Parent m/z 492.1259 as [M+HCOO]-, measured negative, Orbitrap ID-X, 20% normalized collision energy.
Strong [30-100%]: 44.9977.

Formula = C21H25N3O4S2
Precursor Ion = C22H26N3O6S2-
Smiles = CN(C)C(=O)c1csc(S(=O)(=O)N2CCC(C(=O)N3CCc4ccccc43)CC2)c1
Name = 5-{[4-(2,3-DIHYDRO-1H-INDOLE-1-CARBONYL)PIPERIDIN-1-YL]SULFONYL}-N,N-DIMETHYLTHIOPHENE-3-CARBOXAMIDE
